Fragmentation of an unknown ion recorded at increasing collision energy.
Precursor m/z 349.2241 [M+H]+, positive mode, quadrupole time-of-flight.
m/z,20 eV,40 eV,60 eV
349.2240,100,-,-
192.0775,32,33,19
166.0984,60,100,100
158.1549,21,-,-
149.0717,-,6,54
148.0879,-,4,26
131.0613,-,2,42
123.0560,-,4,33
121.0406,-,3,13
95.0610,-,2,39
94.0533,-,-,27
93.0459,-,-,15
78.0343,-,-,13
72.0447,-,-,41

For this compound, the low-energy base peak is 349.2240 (C18H29N4O3+) and the high-energy base peak is 166.0984 (C8H12N3O+).
For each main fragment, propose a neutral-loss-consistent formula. 192.0775 C9H10N3O2+; 166.0984 C8H12N3O+; 158.1549 C9H20NO+; 149.0717 C8H9N2O+; 148.0879 C8H10N3+; 131.0613 C8H7N2+; 123.0560 C6H7N2O+; 121.0406 C6H5N2O+. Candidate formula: C18H28N4O3. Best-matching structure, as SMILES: c1cc(C(=O)N(C)C)cc(NC(=O)NCC(C)(C)C2CCOCC2)n1.
